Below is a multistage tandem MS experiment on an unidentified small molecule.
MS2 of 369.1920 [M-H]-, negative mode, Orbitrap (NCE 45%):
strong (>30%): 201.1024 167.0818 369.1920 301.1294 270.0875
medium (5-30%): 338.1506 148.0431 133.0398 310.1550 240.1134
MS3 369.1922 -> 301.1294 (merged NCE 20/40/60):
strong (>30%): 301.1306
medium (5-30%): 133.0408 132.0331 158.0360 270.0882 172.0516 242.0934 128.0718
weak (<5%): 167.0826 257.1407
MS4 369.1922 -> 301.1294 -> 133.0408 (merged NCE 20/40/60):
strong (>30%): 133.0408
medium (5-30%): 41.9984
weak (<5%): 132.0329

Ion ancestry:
C20H25N4O3- -(C5H8)-> C15H17N4O3- -(C8H12N2O2)-> C7H5N2O-
1. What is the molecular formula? C20H26N4O3
2. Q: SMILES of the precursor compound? CNC(=O)C1CCCCN1C(=O)c1ccc2c(c1)[nH]c(=O)n2C1CCCC1
